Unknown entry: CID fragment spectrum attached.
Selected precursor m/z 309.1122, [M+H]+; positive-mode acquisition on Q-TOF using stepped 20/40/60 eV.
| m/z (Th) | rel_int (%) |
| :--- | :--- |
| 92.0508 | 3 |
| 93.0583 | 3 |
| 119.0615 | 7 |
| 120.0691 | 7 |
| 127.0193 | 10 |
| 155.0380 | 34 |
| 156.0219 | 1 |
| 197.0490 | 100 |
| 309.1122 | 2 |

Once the [M+H]+ adduct is accounted for, M = 309.1122 - 1.0073 = 308.1049 Da.
52 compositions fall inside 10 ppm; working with C14H17ClN4O2 (+3.0 ppm; RDBE 8).
Peak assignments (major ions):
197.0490 C9H10ClN2O+, loss of C5H8N2O
155.0380 C7H8ClN2+, loss of C7H10N2O2
120.0691 C7H8N2+, loss of C7H10ClN2O2
Which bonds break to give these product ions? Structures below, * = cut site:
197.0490 *CNc1cc(NC(C)=O)ccc1Cl
155.0380 *CNc1cc(N*)ccc1Cl
It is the C14H17ClN4O2 compound drawn as CCCc1noc(CNc2cc(NC(C)=O)ccc2Cl)n1.
